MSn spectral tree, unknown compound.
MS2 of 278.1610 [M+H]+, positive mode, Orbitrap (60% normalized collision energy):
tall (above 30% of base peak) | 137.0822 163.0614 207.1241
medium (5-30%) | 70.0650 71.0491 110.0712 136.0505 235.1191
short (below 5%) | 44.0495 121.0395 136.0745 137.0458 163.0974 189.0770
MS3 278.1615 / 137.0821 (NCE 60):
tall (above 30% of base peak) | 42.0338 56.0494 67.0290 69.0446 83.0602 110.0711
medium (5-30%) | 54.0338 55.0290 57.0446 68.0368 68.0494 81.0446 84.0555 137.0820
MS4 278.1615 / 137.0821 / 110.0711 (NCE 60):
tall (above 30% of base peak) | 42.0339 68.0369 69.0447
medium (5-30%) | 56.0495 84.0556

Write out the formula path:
C13H20N5O2+, minus C7H11NO2 gives C6H9N4+, minus CHN gives C5H8N3+
{"formula": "C13H19N5O2", "smiles": "O=C(Nc1cnc(N2CCNCC2)nc1)C1CCCO1"}
